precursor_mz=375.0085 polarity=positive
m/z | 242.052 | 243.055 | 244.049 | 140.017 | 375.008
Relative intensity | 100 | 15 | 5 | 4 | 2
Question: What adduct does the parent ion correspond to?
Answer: [M+H]+
Question: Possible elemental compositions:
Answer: C14H9F3N2O3S2 (+1.5 ppm), C16H5ClF2N4O3 (-1.6 ppm), C11H11ClN6O3S2 (-2.8 ppm), C12H7FN2O11 (-5.8 ppm); 198 CHNOPSFCl formulas within 10 ppm
Question: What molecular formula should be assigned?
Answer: C14H9F3N2O3S2
Question: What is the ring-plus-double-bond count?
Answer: 10
Question: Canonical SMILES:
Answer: Cc1csc2c(Oc3ccc(S(=O)(=O)C(F)(F)F)cc3)ncnc12
Question: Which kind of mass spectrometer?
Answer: Bruker timsTOF Pro 2
Question: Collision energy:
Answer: 40 eV
Question: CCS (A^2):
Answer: 183.3
